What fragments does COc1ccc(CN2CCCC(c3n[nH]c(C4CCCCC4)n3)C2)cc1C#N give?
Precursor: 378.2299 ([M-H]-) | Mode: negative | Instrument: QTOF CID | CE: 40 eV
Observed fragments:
{"peak_list": [[131.0385, 31], [143.0252, 13], [145.0411, 14], [157.0400, 3], [158.0491, 5], [171.0565, 14], [176.1194, 21], [231.1619, 32], [320.1532, 36], [378.2309, 100]]}
Ion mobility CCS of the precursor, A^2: 202.0
